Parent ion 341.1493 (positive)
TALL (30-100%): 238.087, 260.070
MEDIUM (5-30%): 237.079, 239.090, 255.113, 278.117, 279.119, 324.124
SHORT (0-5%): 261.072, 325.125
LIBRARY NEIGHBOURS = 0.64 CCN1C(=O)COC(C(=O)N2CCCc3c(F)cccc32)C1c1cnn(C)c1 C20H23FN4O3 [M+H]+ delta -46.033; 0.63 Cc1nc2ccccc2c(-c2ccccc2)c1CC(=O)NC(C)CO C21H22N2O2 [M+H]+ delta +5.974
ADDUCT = [M+NH4]+
FORMULA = C19H17NO4
FRAGMENTS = 324.124 C19H18NO4+; 278.117 C18H16NO2+; 260.070 C17H10NO2+; 238.087 C15H12NO2+; 237.079 C15H11NO2+
SMILES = c1(C#N)cccc(-c2cc3c(cc2OC(C)(C)C(=O)O)OCC3)c1
INSTRUMENT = Bruker timsTOF Pro 2
COLLISION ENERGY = 20 eV
CCS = 181.8
